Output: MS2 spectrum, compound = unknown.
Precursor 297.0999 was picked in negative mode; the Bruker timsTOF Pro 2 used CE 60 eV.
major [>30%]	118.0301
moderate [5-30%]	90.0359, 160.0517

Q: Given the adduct [M-H]-, what is the neutral mass? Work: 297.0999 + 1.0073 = 298.1072 Da.
37 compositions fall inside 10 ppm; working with C15H14N4O3 (+2.0 ppm; RDBE 11).
Annotated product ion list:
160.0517 C8H6N3O-, loss of C7H7NO2
118.0301 C7H4NO-, loss of C8H9N3O2
90.0359 C6H4N-, loss of C9H9N3O3
The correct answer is N-[(furan-2-yl)methyl]-2-[2-(4H-1,2,4-triazol-3-yl)phenoxy]acetamide, C15H14N4O3, SMILES O=C(COc1ccccc1-c1nnc[nH]1)NCc1ccco1.
